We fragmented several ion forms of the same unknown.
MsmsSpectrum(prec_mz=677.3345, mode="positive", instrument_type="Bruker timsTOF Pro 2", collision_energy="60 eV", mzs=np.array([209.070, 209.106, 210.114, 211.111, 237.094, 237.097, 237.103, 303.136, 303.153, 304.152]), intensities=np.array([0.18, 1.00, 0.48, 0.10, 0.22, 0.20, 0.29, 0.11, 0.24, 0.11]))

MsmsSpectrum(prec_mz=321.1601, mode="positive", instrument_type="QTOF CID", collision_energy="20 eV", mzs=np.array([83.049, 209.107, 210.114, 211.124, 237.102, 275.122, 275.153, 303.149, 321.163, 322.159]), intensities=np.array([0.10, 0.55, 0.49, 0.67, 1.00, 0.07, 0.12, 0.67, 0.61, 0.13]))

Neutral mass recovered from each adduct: 338.1636 from 677.3345 as [2M+H]+; 338.1634 from 321.1601 as [M+H-H2O]+.
What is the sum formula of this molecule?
C20H22N2O3
Which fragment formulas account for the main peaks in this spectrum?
from the [M+H-H2O]+ precursor, 303.149 C20H19N2O+, 237.102 C15H13N2O+, 211.124 C14H15N2+, 210.114 C14H14N2+, 209.107 C14H13N2+
Give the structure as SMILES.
n1(CC)c2ccccc2c2cc(NC(=O)C(O)C3(O)CCC3)ccc21
